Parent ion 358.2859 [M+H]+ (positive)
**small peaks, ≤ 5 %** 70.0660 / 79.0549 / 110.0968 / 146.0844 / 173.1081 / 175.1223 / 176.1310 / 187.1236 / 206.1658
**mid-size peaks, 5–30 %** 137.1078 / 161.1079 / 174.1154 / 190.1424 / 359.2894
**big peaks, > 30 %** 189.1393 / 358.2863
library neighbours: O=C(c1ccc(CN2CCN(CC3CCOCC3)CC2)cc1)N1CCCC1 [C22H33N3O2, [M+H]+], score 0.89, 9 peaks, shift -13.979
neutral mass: 357.2780
formula: C22H35N3O
smiles: CC(C)C1CCC(C(=O)N2CCCC2c2nc3c(n2C)CCCC3)CC1
instrument: Bruker timsTOF Pro 2
collision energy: stepped 20/40/60 eV
ccs: 199.3
